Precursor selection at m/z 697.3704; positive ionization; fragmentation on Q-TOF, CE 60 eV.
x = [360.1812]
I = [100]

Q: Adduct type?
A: [2M+Na]+
Q: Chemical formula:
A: C19H23N5O
